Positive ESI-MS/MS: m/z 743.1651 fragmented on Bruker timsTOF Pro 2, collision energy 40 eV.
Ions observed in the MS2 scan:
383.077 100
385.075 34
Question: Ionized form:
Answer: [2M+Na]+
Question: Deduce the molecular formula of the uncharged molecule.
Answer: C18H17ClN2O4
Question: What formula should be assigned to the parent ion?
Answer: C36H34Cl2N4NaO8+
Question: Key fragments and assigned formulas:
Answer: 383.077 C18H17ClN2NaO4+
